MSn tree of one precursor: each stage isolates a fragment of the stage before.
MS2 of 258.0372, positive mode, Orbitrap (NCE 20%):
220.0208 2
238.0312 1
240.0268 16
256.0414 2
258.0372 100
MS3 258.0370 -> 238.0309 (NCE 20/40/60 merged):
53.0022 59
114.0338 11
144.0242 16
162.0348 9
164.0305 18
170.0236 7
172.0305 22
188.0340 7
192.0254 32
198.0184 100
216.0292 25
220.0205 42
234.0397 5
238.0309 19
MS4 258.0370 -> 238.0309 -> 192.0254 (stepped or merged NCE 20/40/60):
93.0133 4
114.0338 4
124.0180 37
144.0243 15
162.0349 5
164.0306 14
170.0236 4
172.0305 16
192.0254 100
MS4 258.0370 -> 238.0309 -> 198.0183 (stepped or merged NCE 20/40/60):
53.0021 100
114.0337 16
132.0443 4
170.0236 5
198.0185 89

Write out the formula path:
C11H7F3NO3+ -(FH)-> C11H6F2NO3+ -(CH2O2)-> C10H4F2NO+
C11H7F3NO3+ -(FH)-> C11H6F2NO3+ -(F2H2)-> C11H4NO3+
adduct: [M+H]+
formula: C11H6F3NO3
smiles: O=C(O)c1c[nH]c2c(C(F)(F)F)cccc2c1=O
